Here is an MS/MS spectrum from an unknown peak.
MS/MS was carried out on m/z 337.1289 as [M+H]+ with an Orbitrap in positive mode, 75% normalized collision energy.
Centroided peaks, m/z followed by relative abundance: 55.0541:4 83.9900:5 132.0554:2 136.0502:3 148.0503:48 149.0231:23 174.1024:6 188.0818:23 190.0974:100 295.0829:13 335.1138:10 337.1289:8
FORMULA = C18H16N4O3
SMILES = c1cc(-c2noc(-c3ccc4c(c3)OCO4)n2)cc(N2CCCC2)n1
NAME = 4-[5-(2H-1,3-BENZODIOXOL-5-YL)-1,2,4-OXADIAZOL-3-YL]-2-(PYRROLIDIN-1-YL)PYRIDINE
